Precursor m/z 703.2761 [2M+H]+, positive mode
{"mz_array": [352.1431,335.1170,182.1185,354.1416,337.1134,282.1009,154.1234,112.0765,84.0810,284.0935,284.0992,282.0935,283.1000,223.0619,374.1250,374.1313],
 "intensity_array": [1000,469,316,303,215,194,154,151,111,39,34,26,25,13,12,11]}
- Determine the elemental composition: C17H22ClN3O3
- Fragmentation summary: 352.1431 C17H23ClN3O3+; 282.1009 C13H17ClN3O2+; 182.1185 C10H16NO2+
- Any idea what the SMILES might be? CC(C)C(=O)N1CCCC(C(=O)Nc2ccc(Cl)c(C(N)=O)c2)C1
- Which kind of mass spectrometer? Bruker timsTOF Pro 2
- Collision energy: stepped 20/40/60 eV
- CCS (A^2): 250.6
